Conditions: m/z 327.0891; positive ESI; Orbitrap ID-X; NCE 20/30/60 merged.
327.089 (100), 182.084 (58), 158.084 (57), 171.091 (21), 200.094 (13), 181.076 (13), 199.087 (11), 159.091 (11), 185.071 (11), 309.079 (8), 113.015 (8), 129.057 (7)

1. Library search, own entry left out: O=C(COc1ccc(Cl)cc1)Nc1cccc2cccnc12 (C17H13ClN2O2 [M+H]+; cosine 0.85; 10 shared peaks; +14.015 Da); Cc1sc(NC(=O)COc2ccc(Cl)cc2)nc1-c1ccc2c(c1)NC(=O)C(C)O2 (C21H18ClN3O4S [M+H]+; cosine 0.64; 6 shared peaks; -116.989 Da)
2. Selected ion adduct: [M+H]+
3. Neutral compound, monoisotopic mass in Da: 326.0822
4. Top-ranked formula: C18H15ClN2O2
5. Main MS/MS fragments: 182.084 C12H10N2+, 171.091 C11H11N2+, 158.084 C10H10N2+
6. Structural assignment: Cc1ccc2cccc(NC(=O)COc3ccccc3Cl)c2n1
7. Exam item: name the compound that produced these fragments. 2-(2-chlorophenoxy)-N-(2-methylquinolin-8-yl)acetamide
